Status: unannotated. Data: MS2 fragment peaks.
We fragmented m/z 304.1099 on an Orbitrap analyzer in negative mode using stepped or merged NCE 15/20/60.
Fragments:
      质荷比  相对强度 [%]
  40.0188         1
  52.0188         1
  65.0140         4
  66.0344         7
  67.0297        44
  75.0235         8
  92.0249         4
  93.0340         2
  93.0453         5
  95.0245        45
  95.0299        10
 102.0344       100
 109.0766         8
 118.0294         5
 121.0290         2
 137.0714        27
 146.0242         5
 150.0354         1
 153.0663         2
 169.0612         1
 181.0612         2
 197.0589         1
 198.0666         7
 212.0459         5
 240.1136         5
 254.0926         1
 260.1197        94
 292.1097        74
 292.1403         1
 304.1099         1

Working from [M-H]-: M = 304.1099 + 1.0073 = 305.1172 Da.
With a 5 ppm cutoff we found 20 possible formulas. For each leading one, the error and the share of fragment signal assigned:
C15H16FN3O3 -1.3 ppm, 100%
C16H20NO3P -3.0 ppm, 63%
C8H16FN9OS -3.5 ppm, 77%
C17H20ClNO2 -3.5 ppm, 63%
C8H13F2N9O2 +3.8 ppm, 63%
The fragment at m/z 260.1197 argues against C8H16FN9OS, since only C15H16FN3O3 gives a fit, namely C14H15FN3O-.
The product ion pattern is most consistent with C15H16FN3O3 (mass error -1.3 ppm, RDBE 9).
With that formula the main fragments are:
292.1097 C14H15FN3O3-, loss of C
260.1197 C14H15FN3O-, loss of carbon dioxide (CO2)
137.0714 C7H9N2O-, loss of C8H6FNO2
102.0344 C7H4N-, loss of C8H11FN2O3
95.0299 C6H4F-, loss of C9H11N3O3
95.0245 C4H3N2O-, loss of C11H12FNO2
67.0297 C3H3N2-, loss of C12H12FNO3
Each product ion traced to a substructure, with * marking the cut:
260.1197 *C(NC(=O)c1ccn(C(C)C)n1)c1ccccc1F
137.0714 *C(=O)c1ccn(C(C)C)n1
95.0299 *c1ccccc1F
95.0245 *C(=O)c1ccn(*)n1
Pretty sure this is CC(C)n1ccc(C(=O)NC(C(=O)O)c2ccccc2F)n1 - formula checks out as C15H16FN3O3.
